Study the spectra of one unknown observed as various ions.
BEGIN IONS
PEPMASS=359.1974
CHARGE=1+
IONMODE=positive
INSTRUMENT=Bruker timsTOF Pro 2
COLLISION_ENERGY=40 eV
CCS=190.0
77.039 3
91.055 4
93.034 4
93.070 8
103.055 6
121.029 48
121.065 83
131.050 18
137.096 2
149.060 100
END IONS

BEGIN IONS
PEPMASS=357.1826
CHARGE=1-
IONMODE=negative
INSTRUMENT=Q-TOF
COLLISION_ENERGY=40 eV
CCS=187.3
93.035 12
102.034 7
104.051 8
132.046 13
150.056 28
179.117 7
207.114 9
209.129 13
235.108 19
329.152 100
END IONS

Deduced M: 358.1901 from 359.1974 as [M+H]+, 358.1899 from 357.1826 as [M-H]-.
Q: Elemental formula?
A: C20H26N2O4
Q: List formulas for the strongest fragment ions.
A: from the [M-H]- precursor, 329.152 C18H21N2O4-; 235.108 C12H15N2O3-; 209.129 C11H17N2O2-; 150.056 C8H8NO2-; 132.046 C8H6NO-
Q: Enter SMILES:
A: CCOc1ccccc1C(=O)NCC(=O)NC1C2CCOC2C12CCC2
